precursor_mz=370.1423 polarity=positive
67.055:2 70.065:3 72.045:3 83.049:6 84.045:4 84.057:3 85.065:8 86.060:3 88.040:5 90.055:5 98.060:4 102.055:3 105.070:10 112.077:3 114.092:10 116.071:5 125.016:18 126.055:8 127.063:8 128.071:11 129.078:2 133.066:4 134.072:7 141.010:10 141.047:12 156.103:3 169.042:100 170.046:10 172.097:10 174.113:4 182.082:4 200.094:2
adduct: [M+H]+
neutral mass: 369.1343
candidate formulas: C14H25F2N3O2S2 (-1.6 ppm), C18H24ClNO5 (+2.0 ppm), C12H24F5N3S2 (+5.0 ppm), C17H21F2N3O2S (+7.5 ppm); 86 CHNOPSFCl formulas within 10 ppm
formula: C18H24ClNO5
diagnostic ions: 125.016 = chlorobenzyl
smiles: Cc1cc(Cl)ccc1OC(C)C(=O)N(CCC(=O)O)C1CCOCC1
instrument: Bruker timsTOF Pro 2
collision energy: 40 eV
ccs: 249.6
